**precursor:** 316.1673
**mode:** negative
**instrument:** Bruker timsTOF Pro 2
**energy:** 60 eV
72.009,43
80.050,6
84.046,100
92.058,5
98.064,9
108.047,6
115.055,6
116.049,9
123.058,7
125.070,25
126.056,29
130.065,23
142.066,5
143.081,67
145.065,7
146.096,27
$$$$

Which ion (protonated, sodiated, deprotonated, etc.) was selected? [M-H]-
What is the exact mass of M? 317.1739
Ion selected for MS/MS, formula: C17H22N3O3-
Fragment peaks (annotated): 143.081 C6H11N2O2-; 84.046 C4H6NO-; 72.009 C2H2NO2-
Can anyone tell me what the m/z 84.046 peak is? C4H6NO-
From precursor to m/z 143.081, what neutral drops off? C11H11NO
Elemental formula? C17H23N3O3
How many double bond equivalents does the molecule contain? 8
functional_groups: amide; urea; benzene ring
Q: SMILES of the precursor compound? NC(=O)C1CCC(CNC(=O)N2CCc3ccccc3CC2)O1
Compound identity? N-[(5-carbamoyloxolan-2-yl)methyl]-2,3,4,5-tetrahydro-1H-3-benzazepine-3-carboxamide
